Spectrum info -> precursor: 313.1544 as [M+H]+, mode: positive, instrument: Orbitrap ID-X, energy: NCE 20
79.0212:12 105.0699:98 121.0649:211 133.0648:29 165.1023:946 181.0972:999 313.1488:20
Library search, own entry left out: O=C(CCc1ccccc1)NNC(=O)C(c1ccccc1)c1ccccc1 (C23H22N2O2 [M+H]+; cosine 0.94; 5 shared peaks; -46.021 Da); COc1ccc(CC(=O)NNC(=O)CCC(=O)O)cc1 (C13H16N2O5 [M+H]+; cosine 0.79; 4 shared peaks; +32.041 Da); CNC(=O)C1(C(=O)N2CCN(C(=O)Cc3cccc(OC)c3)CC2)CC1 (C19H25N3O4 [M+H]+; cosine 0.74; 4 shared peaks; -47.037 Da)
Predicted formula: C18H20N2O3
Informative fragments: 121.0649 = methoxybenzyl
Structure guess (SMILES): COc1ccc(CC(=O)NNC(=O)CCc2ccccc2)cc1
